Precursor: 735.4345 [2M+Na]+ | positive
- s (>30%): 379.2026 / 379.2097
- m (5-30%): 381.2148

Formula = C20H28N4O2
Fragments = 379.2097 C20H28N4NaO2+
Instrument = Bruker timsTOF Pro 2
Collision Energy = 40 eV
Ccs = 271.0
